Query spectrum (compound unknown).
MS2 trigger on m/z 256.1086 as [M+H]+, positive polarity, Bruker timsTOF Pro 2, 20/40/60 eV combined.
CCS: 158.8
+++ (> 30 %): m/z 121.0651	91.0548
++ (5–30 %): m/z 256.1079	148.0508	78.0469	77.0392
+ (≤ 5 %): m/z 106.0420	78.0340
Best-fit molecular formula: C14H13N3O2. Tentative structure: n12ccccc1nn(Cc1cccc(OC)c1)c2=O.
